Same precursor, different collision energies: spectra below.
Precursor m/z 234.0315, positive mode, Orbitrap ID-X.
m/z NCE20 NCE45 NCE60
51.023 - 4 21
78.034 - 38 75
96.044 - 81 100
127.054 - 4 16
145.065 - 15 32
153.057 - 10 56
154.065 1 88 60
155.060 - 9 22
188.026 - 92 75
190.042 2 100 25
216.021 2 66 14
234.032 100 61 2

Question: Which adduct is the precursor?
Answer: [M+H]+
Question: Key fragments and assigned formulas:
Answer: 216.021 C12H7ClNO+; 190.042 C11H9ClN+; 188.026 C11H7ClN+; 154.065 C11H8N+; 153.057 C11H7N+; 78.034 C5H4N+
Question: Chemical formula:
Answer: C12H8ClNO2
Question: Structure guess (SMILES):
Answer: c1cc(Cl)c(C(=O)O)cc1-c1ccccn1
Question: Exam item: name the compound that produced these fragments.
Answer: 2-chloro-5-(pyridin-2-yl)benzoic acid
